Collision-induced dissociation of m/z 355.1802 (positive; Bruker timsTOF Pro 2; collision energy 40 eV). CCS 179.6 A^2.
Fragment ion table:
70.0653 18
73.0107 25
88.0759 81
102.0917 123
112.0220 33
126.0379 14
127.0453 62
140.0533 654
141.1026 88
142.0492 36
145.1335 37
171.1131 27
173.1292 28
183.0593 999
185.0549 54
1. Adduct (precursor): [M+H]+
2. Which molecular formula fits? C16H26N4O3S
3. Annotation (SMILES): COCCN1CCCN(C(=O)NCC(C)c2ncc(C)s2)CC1=O
4. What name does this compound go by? 4-(2-methoxyethyl)-N-[2-(5-methyl-1,3-thiazol-2-yl)propyl]-3-oxo-1,4-diazepane-1-carboxamide
